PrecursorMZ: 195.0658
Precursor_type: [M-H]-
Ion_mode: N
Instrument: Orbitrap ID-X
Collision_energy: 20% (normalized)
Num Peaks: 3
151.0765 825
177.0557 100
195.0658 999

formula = C10H12O4
rdbe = 5
groups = carboxylic acid, phenol, benzene ring
smiles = Cc1c(C)c(C(=O)O)c(O)c(C)c1O
name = 2,4-dihydroxy-3,5,6-trimethylbenzoic acid
